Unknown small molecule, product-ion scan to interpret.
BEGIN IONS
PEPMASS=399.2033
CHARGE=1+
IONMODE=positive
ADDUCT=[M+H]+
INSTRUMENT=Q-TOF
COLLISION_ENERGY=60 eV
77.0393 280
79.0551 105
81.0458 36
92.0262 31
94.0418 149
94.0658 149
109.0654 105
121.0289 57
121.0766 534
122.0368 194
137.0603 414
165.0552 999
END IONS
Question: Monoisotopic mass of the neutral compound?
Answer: 398.1954
Question: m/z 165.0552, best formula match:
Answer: C9H9O3+
Question: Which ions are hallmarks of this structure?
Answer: 77.0393 = phenyl
Question: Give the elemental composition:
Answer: C21H26N4O4
Question: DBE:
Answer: 11
Question: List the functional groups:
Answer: amide, methoxy, benzene ring, piperazine, pyrazole
Question: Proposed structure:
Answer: COc1ccc(C(=O)N2CCN(C(=O)C3CCc4[nH]ncc4C3)CC2)cc1OC
Question: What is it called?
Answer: 5-[4-(3,4-dimethoxybenzoyl)piperazine-1-carbonyl]-4,5,6,7-tetrahydro-1H-indazole
